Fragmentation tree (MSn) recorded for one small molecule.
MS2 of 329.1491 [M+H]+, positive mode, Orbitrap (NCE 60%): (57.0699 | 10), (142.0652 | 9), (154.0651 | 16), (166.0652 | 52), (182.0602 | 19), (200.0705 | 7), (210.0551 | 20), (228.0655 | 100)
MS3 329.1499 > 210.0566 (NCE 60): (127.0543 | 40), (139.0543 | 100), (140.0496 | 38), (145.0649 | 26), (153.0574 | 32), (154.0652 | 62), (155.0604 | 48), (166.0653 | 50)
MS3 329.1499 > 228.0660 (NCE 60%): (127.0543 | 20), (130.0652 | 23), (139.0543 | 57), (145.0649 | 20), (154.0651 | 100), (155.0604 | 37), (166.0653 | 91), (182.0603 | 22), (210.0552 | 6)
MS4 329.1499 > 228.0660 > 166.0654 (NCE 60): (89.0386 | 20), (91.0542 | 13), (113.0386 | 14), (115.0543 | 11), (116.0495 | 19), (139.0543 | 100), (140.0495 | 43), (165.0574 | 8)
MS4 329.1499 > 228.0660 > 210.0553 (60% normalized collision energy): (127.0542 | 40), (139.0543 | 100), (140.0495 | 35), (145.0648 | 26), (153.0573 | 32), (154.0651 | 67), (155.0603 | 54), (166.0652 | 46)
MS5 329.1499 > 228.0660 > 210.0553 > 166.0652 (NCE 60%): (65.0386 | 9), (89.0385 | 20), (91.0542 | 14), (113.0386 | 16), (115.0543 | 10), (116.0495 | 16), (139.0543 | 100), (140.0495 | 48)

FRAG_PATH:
C18H21N2O4+ -(C5H13NO2)-> C13H8NO2+
C18H21N2O4+ -(C5H11NO)-> C13H10NO3+ -(CH2O3)-> C12H8N+
C18H21N2O4+ -(C5H11NO)-> C13H10NO3+ -(H2O)-> C13H8NO2+ -(CO2)-> C12H8N+
formula: C18H20N2O4
smiles: CC(C)CC(=O)n1cc(C(N)=O)c(=O)cc1C(O)c1ccccc1
